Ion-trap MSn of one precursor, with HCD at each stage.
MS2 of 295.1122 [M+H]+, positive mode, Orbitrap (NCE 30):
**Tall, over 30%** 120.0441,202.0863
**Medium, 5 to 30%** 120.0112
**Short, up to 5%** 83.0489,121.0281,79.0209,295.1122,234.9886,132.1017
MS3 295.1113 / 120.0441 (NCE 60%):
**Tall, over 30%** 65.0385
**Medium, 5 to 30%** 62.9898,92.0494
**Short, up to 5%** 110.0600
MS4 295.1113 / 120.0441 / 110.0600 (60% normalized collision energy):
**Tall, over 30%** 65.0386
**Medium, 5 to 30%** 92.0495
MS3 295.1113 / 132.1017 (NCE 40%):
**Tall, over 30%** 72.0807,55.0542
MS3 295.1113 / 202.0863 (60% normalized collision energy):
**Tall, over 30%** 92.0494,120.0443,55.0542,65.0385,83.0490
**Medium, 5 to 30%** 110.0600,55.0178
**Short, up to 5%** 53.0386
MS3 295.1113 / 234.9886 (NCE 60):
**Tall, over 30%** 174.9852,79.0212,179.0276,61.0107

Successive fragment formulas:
C14H19N2O3S+, minus C7H13NO2S gives C7H6NO+
C14H19N2O3S+, minus C2H7NOS gives C12H12NO2+
Question: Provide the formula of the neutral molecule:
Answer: C14H18N2O3S
Question: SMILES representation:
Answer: CC1CC1C(=O)Nc1ccc(C(=O)N=S(C)(C)=O)cc1
